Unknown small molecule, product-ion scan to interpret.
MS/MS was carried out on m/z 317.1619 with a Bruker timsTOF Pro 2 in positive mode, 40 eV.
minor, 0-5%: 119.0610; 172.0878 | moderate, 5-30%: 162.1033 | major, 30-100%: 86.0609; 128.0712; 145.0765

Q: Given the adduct [M+H]+, what is the neutral mass? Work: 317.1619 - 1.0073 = 316.1546 Da.
Even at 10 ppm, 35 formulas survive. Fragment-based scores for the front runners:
C16H20N4O3 +3.4 ppm, 100%
C10H21N8O2P +6.7 ppm, 100%
C11H18F2N8O -8.0 ppm, 100%
C9H17FN10O2 +8.3 ppm, 100%
Rather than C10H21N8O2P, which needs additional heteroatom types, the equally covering C16H20N4O3 is selected (+3.4 ppm, RDBE 9).
The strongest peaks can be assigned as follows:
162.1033 C9H12N3+, loss of C7H9NO3
145.0765 C9H9N2+, loss of C7H12N2O3
128.0712 C6H10NO2+, loss of C10H11N3O
86.0609 C4H8NO+, loss of C12H13N3O2
Fragment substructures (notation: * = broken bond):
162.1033 *NCc1cn2c(C)cccc2n1
145.0765 *Cc1cn2c(C)cccc2n1
128.0712 *C1COCCN1C(C)=O
These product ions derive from N1(C(C)=O)CCOCC1C(=O)NCc1cn2c(C)cccc2n1, molecular formula C16H20N4O3.
Isomeric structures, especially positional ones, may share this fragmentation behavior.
